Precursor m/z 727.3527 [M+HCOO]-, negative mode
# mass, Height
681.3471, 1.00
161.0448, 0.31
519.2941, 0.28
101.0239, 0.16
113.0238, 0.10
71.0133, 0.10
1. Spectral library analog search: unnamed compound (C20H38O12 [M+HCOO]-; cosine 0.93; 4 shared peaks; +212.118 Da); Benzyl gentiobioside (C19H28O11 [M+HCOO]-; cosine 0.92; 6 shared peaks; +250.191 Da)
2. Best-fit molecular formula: C35H54O13
3. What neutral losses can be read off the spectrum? CH2O2 (formic acid from the adduct) to 681.3471
4. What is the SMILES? CC1OC(OC2CCC3(C)C(CCC4C3CCC3(C)C(C5=CC(=O)OC5)CCC43O)C2)C(OC2OC(CO)C(O)C(O)C2O)C(O)C1O
5. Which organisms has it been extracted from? Digitalis lanata
6. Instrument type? Orbitrap ID-X
7. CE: NCE 20
